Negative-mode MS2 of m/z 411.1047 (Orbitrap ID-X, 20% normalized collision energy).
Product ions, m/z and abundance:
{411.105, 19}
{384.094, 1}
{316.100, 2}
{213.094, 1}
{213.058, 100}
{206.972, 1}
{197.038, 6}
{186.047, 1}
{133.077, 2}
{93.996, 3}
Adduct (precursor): [M-H]-
So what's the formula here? C19H17FN6O2S
Fragment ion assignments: 197.038 C8H9N2O2S-; 93.996 CH4NO2S-
Tentative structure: CNS(=O)(=O)c1ccc(CNc2ccc3nnc(-c4ccccc4F)n3n2)cc1
